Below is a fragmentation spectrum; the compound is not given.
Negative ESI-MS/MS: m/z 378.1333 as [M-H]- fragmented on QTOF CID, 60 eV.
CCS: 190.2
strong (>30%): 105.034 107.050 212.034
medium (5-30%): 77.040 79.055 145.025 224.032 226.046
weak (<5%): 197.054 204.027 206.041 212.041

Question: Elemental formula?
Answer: C20H20F3NO3
Question: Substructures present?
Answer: amide; benzene ring; furan; trifluoromethyl
Question: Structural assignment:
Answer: O=C(NC1(c2cccc(C(F)(F)F)c2)CCOCC1)c1occ2c1CCC2
